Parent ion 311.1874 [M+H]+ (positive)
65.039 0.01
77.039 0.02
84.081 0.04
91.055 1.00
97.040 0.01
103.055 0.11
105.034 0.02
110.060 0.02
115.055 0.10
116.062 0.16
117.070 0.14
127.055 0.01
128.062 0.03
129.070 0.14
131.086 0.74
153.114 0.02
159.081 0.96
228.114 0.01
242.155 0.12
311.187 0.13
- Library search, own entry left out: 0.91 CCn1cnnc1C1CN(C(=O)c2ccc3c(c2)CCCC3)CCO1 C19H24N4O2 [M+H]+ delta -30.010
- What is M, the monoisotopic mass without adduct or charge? 310.1794
- Which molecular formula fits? C18H22N4O
- Annotate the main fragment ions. 242.155 C16H20NO+; 159.081 C11H11O+; 131.086 C10H11+; 129.070 C10H9+; 117.070 C9H9+; 116.062 C9H8+; 103.055 C8H7+; 91.055 C7H7+
- Proposed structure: O=C(N1CCC(n2ccnn2)CC1)C1(Cc2ccccc2)CC1
- Structure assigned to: 1-(1-benzylcyclopropanecarbonyl)-4-(1H-1,2,3-triazol-1-yl)piperidine
- Instrument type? Bruker timsTOF Pro 2
- Which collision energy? stepped 20/40/60 eV
- Collision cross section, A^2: 169.7
